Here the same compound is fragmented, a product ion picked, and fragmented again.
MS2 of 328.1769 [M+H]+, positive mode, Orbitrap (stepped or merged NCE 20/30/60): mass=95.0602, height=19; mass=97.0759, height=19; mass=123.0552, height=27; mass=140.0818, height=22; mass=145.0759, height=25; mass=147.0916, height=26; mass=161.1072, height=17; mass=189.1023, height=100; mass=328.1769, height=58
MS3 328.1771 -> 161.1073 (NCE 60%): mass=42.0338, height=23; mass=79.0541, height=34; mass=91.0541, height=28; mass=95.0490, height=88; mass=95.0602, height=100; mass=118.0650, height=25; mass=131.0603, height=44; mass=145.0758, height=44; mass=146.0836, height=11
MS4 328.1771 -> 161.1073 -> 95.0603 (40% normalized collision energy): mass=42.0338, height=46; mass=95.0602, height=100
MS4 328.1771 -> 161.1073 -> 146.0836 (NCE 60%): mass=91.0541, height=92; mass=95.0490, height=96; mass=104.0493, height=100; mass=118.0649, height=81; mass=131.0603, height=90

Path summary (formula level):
C17H22N5O2+ -(C7H9N3O2)-> C10H13N2+ -(C5H6)-> C5H7N2+
C17H22N5O2+ -(C7H9N3O2)-> C10H13N2+ -(CH3)-> C9H10N2+
Q: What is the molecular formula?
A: C17H21N5O2
Q: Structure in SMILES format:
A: Cn1nccc1C12CCC(C1)C2C(=O)NCCc1cnc(=O)[nH]c1
